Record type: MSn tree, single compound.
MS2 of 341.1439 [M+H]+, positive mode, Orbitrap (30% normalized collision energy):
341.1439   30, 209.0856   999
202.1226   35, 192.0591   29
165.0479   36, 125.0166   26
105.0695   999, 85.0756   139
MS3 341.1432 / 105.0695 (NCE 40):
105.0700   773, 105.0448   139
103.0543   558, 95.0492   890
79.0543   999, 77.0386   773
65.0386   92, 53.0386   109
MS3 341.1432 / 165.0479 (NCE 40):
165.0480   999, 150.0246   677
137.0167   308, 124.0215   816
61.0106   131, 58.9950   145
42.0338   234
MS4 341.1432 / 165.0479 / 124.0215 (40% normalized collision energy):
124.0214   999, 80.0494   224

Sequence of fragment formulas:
C18H21N4OS+, minus C10H12N4OS gives C8H9+
C18H21N4OS+, minus C10H12N2O gives C8H9N2S+, minus C2H3N gives C6H6NS+
MolecularFormula:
C18H20N4OS
Output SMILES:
Cc1ccc(CC(=O)N2CCN(c3snc(C)c3C#N)CC2)cc1
